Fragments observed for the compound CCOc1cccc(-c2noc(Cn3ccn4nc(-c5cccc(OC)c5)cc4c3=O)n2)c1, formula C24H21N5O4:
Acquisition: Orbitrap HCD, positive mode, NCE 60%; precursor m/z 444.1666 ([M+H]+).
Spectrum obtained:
strong (>30%): 254.092 [C14H12N3O2+] 242.092 [C13H12N3O2+]
medium (5-30%): 224.082 [C13H10N3O+] 209.058 [C12H7N3O+] 226.098 [C13H12N3O+] 121.064 [C8H9O+] 121.039 226.073 211.073 [C12H9N3O+] 181.063 [C11H7N3+]
weak (<5%): 199.086 239.068
